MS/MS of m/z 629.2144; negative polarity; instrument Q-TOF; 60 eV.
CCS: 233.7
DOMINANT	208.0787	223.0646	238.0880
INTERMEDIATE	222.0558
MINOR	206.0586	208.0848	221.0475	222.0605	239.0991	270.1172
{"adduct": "[2M-H]-", "formula": "C17H17NO5", "groups": "carboxylic acid, amide, methoxy, benzene ring", "smiles": "COc1ccc(C(=O)Nc2cccc(CC(=O)O)c2)c(OC)c1"}
